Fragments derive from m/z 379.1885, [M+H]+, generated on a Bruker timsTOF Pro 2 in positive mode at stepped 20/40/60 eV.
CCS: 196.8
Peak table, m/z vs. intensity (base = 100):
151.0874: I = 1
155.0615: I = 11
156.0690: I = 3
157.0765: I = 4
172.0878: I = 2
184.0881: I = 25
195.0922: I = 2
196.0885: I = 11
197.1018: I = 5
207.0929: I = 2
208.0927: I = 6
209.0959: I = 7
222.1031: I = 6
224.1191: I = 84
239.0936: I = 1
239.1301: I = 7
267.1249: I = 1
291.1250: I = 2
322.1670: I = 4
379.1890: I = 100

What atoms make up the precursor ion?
C20H23N6O2+
Which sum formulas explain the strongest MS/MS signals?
224.1191 C14H14N3+; 184.0881 C11H10N3+; 155.0615 C10H7N2+
For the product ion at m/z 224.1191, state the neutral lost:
C6H9N3O2
Best-fit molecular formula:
C20H22N6O2
How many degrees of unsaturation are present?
13
Identify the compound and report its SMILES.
c1(N2CCC(Nc3ccc(-c4ccncc4)cn3)C2)cc(=O)n(C)c(=O)n1C
